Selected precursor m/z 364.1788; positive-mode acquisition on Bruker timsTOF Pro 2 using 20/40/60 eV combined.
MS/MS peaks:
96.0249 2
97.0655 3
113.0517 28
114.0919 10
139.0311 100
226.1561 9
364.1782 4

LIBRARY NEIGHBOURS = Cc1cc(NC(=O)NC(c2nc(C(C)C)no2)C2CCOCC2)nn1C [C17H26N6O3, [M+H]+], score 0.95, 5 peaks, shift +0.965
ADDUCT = [M+H]+
FORMULA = C17H22FN5O3
FRAGMENTS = 139.0311 C6H4FN2O+, 114.0919 C6H12NO+, 113.0517 C5H6FN2+, 97.0655 C6H9O+
SMILES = O=C(Nc1ccncc1F)NC(c1nc(C(C)C)no1)C1CCOCC1
